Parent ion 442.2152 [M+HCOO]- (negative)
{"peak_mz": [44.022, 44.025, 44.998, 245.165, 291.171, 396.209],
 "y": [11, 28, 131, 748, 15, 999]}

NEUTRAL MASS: 397.2166
CANDIDATE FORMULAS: C17H36ClN3O3S (+1.0 ppm), C23H28FN3O2 (+1.1 ppm), C18H31F4N3S (-1.2 ppm), C19H37Cl2NO3 (+4.9 ppm); 29 CHNOPSFCl formulas within 5 ppm
FORMULA: C23H28FN3O2
RDBE: 11
NAME: N1-(3-FLUORO-4-METHYLPHENYL)-4-METHYL-N4-[(4-METHYLPHENYL)METHYL]PIPERIDINE-1,4-DICARBOXAMIDE
SMILES: Cc1ccc(CNC(=O)C2(C)CCN(C(=O)Nc3ccc(C)c(F)c3)CC2)cc1
INSTRUMENT: Orbitrap ID-X
COLLISION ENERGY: NCE 15%
